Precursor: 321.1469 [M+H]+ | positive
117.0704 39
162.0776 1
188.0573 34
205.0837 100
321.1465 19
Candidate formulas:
C17H16N6O (+3.3 ppm), C9H17F5N6O (+3.8 ppm), C7H22F2N8S2 (+6.0 ppm), C12H16F4N6 (+7.4 ppm), C13H24ClF3O3 (+9.4 ppm); 46 CHNOPSFCl formulas within 10 ppm
Formula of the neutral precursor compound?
C17H16N6O
Q: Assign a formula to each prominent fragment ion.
205.0837 C8H9N6O+; 188.0573 C8H6N5O+; 117.0704 C9H9+
Compound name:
3-(2,3-dihydro-1H-inden-1-yl)-1-[1-(pyrimidin-2-yl)-1H-pyrazol-4-yl]urea
Q: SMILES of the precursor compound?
c1nn(-c2ncccn2)cc1NC(=O)NC1CCc2ccccc21
MS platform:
Bruker timsTOF Pro 2
CE:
20 eV
Collision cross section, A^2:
180.0
